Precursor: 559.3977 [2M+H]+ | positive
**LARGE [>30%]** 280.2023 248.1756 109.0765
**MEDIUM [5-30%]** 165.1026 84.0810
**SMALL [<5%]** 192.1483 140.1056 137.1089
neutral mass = 279.1947
formula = C15H25N3O2
fragments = 280.2023 C15H26N3O2+, 248.1756 C14H22N3O+, 165.1026 C9H13N2O+, 109.0765 C6H9N2+, 84.0810 C5H10N+
smiles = n1[nH]c(C)c(CC(C)C(=O)NCC2(OC)CCC2)c1C
instrument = Bruker timsTOF Pro 2
collision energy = stepped 20/40/60 eV
ccs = 236.8
